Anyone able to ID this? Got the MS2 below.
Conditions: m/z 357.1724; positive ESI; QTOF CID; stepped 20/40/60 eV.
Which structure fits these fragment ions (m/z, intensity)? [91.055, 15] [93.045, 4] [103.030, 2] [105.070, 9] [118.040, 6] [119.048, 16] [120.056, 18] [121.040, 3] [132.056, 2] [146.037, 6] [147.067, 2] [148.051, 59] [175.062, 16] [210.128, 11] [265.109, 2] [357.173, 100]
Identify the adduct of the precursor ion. [M+H]+. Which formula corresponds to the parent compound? C22H20N4O. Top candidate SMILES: O=C(c1cnc2[nH]cnc2c1)N(CCc1ccccc1)Cc1ccccc1.
